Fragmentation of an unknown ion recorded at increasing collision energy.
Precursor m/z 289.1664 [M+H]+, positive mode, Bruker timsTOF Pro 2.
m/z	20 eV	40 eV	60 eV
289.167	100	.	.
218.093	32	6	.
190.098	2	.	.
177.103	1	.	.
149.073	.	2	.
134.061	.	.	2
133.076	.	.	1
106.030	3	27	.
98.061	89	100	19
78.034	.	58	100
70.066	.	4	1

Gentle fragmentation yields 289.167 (C15H21N4O2+) as the main ion, while stronger fragmentation makes 78.034 (C5H4N+) the main ion.
fragments: 218.093 C11H12N3O2+; 106.030 C6H4NO+; 98.061 C5H8NO+; 78.034 C5H4N+
formula: C15H20N4O2
smiles: O=C(c1ccccn1)N1CCN(C(=O)N2CCCC2)CC1
